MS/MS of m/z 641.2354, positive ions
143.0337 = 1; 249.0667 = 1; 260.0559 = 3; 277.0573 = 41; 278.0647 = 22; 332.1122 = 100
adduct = [2M+Na]+
neutral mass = 309.1226
formula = C16H15N5O2
rdbe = 12
smiles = C1CC1COc1ccccc1NC(=O)c1nc2ncccn2n1
instrument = Bruker timsTOF Pro 2
collision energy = 60 eV
ccs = 261.6
